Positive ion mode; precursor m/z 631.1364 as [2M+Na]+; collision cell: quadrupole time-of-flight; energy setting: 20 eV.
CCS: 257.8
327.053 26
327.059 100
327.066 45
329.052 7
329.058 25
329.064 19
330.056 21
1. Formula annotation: C14H13ClN4O2
